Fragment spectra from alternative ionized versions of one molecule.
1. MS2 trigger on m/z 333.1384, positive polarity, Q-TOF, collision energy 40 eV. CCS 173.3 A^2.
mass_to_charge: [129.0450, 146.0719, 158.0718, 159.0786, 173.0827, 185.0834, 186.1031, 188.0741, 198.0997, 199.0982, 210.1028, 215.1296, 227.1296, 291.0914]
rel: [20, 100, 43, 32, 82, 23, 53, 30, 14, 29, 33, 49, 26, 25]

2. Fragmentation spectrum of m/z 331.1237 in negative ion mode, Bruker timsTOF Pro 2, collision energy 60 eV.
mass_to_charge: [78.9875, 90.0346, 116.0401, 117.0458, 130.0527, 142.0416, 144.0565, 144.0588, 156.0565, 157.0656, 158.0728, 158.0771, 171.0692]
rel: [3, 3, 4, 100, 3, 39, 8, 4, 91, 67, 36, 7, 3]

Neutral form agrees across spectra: 332.1311 from 333.1384 as [M+H]+; 332.1310 from 331.1237 as [M-H]-.
{"formula": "C16H20N4O2S", "fragments": "from the [M-H]- precursor, 158.0728 C9H8N3-; 156.0565 C9H6N3-; 144.0565 C8H6N3-; 142.0416 C8H4N3-; 130.0527 C8H6N2-", "smiles": "C=CCN(Cc1nc(N)c2ccccc2n1)C1CCS(=O)(=O)C1"}
